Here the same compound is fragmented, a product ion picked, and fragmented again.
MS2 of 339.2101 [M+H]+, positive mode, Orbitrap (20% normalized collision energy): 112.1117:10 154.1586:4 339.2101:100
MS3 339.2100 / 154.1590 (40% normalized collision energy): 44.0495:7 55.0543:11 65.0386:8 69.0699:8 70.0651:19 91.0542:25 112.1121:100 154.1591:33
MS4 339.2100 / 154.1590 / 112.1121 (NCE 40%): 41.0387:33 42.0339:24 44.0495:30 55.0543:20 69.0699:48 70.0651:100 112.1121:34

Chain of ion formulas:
C18H31N2O2S+, minus C8H11NO2S gives C10H20N+, minus C3H6 gives C7H14N+
Formula: C18H30N2O2S
Class: Benzenoids > Benzene and substituted derivatives > Benzenesulfonamides
Smiles: Cc1cccc(S(=O)(=O)N(C)C(C)CCN2CCC(C)CC2)c1
